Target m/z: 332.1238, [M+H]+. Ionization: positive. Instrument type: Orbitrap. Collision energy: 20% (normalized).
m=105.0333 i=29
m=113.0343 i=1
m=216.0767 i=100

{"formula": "C16H17N3O5", "groups": "amide; alcohol; benzene ring; pyrimidine", "smiles": "O=C(Nc1ccn(C2CC(O)C(CO)O2)c(=O)n1)c1ccccc1", "name": "N4-Benzoyl-2'-deoxycytidine"}
